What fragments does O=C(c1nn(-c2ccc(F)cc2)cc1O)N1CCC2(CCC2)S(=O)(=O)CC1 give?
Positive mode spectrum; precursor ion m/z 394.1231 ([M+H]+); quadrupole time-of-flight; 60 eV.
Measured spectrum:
# m/z (Th),Intensity
75.0234,2.7
95.0297,34.0
104.0170,2.5
122.0406,76.0
150.0355,8.0
205.0413,100.0
Ion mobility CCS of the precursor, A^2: 188.9
